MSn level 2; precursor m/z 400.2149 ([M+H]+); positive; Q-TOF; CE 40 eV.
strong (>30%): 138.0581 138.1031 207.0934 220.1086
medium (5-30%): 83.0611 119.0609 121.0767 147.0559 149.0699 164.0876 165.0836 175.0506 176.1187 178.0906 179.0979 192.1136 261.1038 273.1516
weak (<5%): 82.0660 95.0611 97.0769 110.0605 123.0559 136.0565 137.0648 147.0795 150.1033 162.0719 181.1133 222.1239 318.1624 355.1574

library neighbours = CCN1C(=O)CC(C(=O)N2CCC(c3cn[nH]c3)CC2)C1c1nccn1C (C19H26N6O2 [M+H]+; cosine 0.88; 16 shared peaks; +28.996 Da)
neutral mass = 399.2071
formula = C21H26FN5O2
fragments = 220.1086 C11H14N3O2+; 207.0934 C11H12FN2O+; 138.1031 C7H12N3+
smiles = CCN1C(=O)CC(C(=O)N2CCN(c3cccc(F)c3)CC2)C1c1nccn1C
